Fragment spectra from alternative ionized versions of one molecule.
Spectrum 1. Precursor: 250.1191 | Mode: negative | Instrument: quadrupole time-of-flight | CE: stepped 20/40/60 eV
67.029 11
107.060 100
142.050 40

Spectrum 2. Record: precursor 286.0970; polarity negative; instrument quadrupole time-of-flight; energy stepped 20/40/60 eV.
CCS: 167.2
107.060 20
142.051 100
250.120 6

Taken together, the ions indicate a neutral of 251.1264 from 250.1191 as [M-H]-, 251.1276 from 286.0970 as [M+Cl]-.
Chemical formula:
C12H17N3O3
Major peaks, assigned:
from the [M-H]- precursor, 142.050 C6H8NO3-; 107.060 C6H7N2-; 67.029 C3H3N2-
Which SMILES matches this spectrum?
Cc1cc(NC(=O)NC2(CO)CCOC2)ccn1
